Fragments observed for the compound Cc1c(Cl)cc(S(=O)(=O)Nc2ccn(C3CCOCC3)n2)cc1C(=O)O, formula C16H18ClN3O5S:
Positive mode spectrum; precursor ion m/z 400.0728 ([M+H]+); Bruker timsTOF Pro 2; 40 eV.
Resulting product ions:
major [30-100%]: m/z 298.005 [C11H9ClN3O3S+]	328.016 [C12H11ClN3O4S+]
moderate [5-30%]: m/z 83.049 [C5H7O+]	316.015 [C11H11ClN3O4S+]	206.049	152.003	216.972 [C8H6ClO3S+]	246.043	166.018	169.005 [C8H6ClO2+]	95.048	130.066
minor [0-5%]: m/z 250.038	67.055 [C5H7+]	85.064 [C5H9O+]
CCS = 188.2
